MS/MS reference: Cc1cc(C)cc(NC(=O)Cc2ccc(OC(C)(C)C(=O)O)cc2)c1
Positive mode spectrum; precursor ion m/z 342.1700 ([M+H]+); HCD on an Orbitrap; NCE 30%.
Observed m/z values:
Peak	m/e	Rel. Int.	label
1	59.0492	5	C3H7O+
2	69.0335	5	C4H5O+
3	87.0440	8	C4H7O2+
4	107.0492	11	C7H7O+
5	122.0965	68	C8H12N+
6	147.0806	4	C10H11O+
7	256.1335	100	C16H18NO2+
8	296.1650	17	C19H22NO2+
9	342.1702	2	C20H24NO4+
